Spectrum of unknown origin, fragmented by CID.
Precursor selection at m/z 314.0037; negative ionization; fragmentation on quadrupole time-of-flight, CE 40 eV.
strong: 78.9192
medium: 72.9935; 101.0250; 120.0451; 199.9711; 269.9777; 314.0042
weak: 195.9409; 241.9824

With [M-H]- as the ion type, we get M = 314.0037 + 1.0073 = 315.0110.
Elemental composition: C12H14BrNO4, +1.1 ppm, RDBE 6.
Formulas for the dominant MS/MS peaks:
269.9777 C10H9BrNO3-, loss of C2H4O
199.9711 C7H7BrNO-, loss of C5H6O3
120.0451 C7H6NO-, loss of C5H7BrO3
101.0250 C4H5O3-, loss of C8H8BrNO
78.9192 Br-, loss of C12H13NO4; bromide
Give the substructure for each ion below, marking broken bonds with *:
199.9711 *Nc1ccc(Br)c(CO)c1
120.0451 *Nc1ccc(*)c(CO)c1
Confirmed: O=C(Nc1ccc(Br)c(CO)c1)C1COCCO1 (C12H14BrNO4).
Stereochemistry: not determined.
